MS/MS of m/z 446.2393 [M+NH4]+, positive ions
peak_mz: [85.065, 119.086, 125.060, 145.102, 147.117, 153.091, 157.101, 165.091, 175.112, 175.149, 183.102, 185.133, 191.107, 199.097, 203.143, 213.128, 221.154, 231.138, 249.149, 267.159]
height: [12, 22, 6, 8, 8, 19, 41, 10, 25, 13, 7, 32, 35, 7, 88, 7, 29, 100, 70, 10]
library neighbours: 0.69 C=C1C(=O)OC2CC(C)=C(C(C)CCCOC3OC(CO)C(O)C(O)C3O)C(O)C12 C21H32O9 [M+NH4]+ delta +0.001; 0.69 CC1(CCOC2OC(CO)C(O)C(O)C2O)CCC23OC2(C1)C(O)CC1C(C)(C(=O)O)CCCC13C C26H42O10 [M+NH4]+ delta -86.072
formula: C21H32O9
fragments: 249.149 C15H21O3+; 231.138 C15H19O2+; 221.154 C14H21O2+; 203.143 C14H19O+; 191.107 C12H15O2+; 185.133 C14H17+; 175.112 C12H15O+; 157.101 C12H13+
class: Lipids and lipid-like molecules > Prenol lipids > Terpene glycosides
groups: lactone, alcohol, glycoside
smiles: C1(O)C(CO)OC(OC=C(C)C2C3OC(=O)C(C)C3C(O)CC2(C)C=C)C(O)C1O
instrument: Orbitrap ID-X
collision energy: NCE 20%
